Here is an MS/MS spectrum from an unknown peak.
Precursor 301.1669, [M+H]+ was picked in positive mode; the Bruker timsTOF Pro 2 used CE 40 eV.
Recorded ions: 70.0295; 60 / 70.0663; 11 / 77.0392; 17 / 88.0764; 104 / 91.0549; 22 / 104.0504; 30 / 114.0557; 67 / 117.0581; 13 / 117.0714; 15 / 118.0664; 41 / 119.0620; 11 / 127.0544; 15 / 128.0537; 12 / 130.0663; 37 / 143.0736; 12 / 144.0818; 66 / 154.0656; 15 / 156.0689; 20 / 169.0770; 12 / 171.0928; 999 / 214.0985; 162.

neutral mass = 300.1586
fragments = 214.0985 C12H12N3O+; 171.0928 C11H11N2+; 88.0764 C4H10NO+
formula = C16H20N4O2
name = N-[2-(1-phenyl-1H-pyrazol-3-yl)ethyl]morpholine-4-carboxamide
smiles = O=C(NCCc1ccn(-c2ccccc2)n1)N1CCOCC1
